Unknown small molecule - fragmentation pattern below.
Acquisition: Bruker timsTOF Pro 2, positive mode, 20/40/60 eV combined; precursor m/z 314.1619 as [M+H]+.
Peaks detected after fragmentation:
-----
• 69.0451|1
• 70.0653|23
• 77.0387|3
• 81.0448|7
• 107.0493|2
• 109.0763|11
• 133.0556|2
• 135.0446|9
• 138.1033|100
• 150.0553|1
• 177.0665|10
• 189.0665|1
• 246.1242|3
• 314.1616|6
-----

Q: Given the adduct [M+H]+, what is the neutral mass? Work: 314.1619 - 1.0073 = 313.1546 Da.
Mass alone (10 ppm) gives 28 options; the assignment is C16H19N5O2, error +2.4 ppm, RDBE 10.
Fragment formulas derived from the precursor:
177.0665 C9H9N2O2+, loss of C7H11N3
138.1033 C7H12N3+, loss of C9H8N2O2
109.0763 C6H9N2+, loss of C10H11N3O2
81.0448 C4H5N2+, loss of C12H15N3O2
70.0653 C4H8N+, loss of C12H12N4O2
Annotation: COc1ccc(-c2nnc(CNC(C)Cn3cccn3)o2)cc1, C16H19N5O2
